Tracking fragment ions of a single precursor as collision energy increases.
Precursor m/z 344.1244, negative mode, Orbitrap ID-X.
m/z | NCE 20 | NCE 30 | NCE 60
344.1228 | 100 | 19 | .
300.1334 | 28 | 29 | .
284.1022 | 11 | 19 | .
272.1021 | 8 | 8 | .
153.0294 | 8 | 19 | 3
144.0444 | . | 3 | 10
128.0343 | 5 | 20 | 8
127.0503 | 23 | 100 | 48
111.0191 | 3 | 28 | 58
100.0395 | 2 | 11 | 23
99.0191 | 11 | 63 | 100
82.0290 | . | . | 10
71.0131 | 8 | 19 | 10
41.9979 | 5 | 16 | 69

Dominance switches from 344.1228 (C17H18N3O5-) to 99.0191 (C3H3N2O2-) across the collision energy range.
- Ion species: [M-H]-
- Note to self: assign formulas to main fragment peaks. 300.1334 C16H18N3O3-, 284.1022 C15H14N3O3-, 153.0294 C6H5N2O3-, 128.0343 C5H6NO3-, 127.0503 C5H7N2O2-, 111.0191 C4H3N2O2-, 100.0395 C4H6NO2-, 99.0191 C3H3N2O2-
- What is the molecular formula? C17H19N3O5
- What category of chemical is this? Organoheterocyclic compounds > Azolidines
- Structural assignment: O=C1NC(CCC(=O)O)C(=O)N1CCc1c[nH]c2ccc(OC)cc12
